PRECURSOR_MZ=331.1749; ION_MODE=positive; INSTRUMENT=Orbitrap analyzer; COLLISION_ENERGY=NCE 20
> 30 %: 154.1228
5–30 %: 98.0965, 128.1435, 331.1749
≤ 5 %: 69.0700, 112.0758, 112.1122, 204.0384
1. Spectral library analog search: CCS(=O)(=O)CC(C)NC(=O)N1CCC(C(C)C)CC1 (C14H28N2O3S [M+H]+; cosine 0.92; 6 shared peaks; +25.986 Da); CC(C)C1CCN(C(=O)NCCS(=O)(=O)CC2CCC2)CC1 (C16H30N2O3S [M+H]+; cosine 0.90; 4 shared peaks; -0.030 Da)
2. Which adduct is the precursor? [M+H]+
3. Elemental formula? C15H21F3N4O
4. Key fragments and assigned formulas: 154.1228 C9H16NO+; 128.1435 C8H18N+; 98.0965 C6H12N+
5. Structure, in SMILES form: CC1CCN(C(=O)NCc2nccc(C(F)(F)F)n2)CC1(C)C
